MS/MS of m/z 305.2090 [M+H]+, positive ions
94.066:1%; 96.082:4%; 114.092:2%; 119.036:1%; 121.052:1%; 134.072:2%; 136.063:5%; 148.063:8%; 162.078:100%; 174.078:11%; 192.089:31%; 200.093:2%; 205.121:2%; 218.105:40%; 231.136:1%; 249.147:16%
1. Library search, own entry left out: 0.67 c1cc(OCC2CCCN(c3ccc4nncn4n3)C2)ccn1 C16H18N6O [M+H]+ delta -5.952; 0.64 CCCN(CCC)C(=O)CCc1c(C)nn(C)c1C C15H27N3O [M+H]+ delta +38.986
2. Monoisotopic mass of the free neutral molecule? 304.2012
3. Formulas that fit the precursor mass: C17H27F3O (+1.1 ppm), C15H24N6O (+1.9 ppm), C14H29ClN4O (-4.2 ppm), C10H24F4N6 (+6.1 ppm), C12H28N6OS (-9.2 ppm); 13 CHNOPSFCl formulas within 10 ppm
4. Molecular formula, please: C15H24N6O
5. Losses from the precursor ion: C4H8 (butene) to 249.147
6. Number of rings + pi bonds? 7
7. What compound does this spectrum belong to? (4-{1-tert-butyl-1H-pyrazolo[3,4-d]pyrimidin-4-yl}-1-methylpiperazin-2-yl)methanol
8. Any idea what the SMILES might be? C1CN(c2ncnc3c2cnn3C(C)(C)C)CC(CO)N1C
9. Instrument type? Bruker timsTOF Pro 2
10. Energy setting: 40 eV
11. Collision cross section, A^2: 173.8
